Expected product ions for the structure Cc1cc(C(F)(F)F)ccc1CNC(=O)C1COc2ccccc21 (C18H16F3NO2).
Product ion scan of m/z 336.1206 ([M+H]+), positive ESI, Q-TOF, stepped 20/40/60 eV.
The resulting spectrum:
S (30-100%): 173.0575 [C9H8F3+]
M (5-30%): 119.0494 [C8H7O+], 133.0450 [C9H6F+], 153.0513 [C9H7F2+], 336.1211 [C18H17F3NO2+]
W (0-5%): 91.0549, 104.0622 [C8H8+], 109.0451, 123.0611, 127.0358 [C7H5F2+], 316.1153 [C18H16F2NO2+]
